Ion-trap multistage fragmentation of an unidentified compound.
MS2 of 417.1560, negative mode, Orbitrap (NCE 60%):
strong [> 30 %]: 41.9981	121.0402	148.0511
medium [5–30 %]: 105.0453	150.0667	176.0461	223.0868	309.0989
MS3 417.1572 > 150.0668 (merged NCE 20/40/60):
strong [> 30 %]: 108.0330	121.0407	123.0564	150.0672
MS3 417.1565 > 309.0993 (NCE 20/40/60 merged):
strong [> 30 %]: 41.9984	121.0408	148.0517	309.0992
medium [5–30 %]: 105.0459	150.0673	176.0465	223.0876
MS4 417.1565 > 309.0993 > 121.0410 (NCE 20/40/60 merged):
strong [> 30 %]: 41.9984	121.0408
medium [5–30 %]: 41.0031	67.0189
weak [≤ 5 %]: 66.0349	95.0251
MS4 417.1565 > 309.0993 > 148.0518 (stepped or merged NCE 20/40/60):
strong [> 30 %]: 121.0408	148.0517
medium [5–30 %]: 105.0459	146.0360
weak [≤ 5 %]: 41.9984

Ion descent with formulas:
C23H21N4O4- -(C16H13NO3)-> C7H8N3O-
C23H21N4O4- -(C7H8O)-> C16H13N4O3- -(C10H8N2O2)-> C6H5N2O-
C23H21N4O4- -(C7H8O)-> C16H13N4O3- -(C9H7NO2)-> C7H6N3O-
Name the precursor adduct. [M-H]-. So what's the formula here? C23H22N4O4. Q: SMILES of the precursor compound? O=C(NCc1ccc(C(=O)N2CCc3c(nc[nH]c3=O)C2)cc1)OCc1ccccc1.
